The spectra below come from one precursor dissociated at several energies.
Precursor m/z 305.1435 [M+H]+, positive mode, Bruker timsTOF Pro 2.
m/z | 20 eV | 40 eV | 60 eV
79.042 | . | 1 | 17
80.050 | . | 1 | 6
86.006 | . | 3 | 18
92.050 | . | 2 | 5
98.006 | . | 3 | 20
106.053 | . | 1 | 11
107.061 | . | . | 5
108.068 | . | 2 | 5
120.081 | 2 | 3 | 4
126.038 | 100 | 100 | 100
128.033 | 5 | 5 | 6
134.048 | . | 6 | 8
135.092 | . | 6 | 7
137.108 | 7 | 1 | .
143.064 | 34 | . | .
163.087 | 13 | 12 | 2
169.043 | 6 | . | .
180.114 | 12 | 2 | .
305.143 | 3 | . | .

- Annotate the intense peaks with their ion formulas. 180.114 C9H14N3O+, 163.087 C9H11N2O+, 143.064 C6H11N2S+, 126.038 C6H8NS+, 106.053 C6H6N2+, 86.006 C3H4NS+, 79.042 C5H5N+
- Formula: C15H20N4OS
- Suggested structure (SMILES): c1cnccc1C(CC)NC(=O)NC(C)(C)c1nccs1
